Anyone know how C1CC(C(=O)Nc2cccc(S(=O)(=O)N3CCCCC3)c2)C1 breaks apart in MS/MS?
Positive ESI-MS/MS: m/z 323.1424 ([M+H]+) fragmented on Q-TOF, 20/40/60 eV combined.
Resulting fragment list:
mz: 323.143; abundance: 999 | mz: 84.081; abundance: 936 | mz: 174.092; abundance: 161 | mz: 146.061; abundance: 55
mz: 83.049; abundance: 42 | mz: 238.054; abundance: 26 | mz: 118.066; abundance: 25 | mz: 70.065; abundance: 23
mz: 92.050; abundance: 22
Collision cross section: 175.1
